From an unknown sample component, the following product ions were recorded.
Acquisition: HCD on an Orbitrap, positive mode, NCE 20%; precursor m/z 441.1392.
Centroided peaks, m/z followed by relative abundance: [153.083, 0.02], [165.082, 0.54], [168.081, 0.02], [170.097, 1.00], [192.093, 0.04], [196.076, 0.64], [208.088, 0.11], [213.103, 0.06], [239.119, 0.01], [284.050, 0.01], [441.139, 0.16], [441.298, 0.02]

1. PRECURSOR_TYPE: [M+H]+
2. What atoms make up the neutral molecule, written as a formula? C22H21FN4O3S
3. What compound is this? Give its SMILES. CN1c2ccc(F)cc2N(CCNC(=O)N(c2ccccc2)c2ccccc2)S1(=O)=O
